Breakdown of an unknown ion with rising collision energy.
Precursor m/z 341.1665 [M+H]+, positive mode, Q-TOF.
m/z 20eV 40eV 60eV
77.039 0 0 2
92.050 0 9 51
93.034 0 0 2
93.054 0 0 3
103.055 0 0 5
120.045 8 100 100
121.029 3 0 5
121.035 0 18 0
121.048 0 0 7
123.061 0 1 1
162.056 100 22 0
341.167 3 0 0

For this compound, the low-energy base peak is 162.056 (C9H8NO2+) and the high-energy base peak is 120.045 (C7H6NO+).
Fragments: 162.056 C9H8NO2+, 120.045 C7H6NO+
Formula: C20H21FN2O2
Name: N-cyclopropyl-4-acetamido-N-[2-(3-fluorophenyl)ethyl]benzamide
Smiles: CC(=O)Nc1ccc(C(=O)N(CCc2cccc(F)c2)C2CC2)cc1
